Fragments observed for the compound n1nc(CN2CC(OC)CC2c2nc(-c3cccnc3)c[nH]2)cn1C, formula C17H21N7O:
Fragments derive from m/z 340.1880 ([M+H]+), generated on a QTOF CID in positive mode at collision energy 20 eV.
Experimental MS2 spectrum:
- INTENSE: 195.1247	340.1892
- MODERATE: 146.0720	163.0986
- FAINT: 135.0920
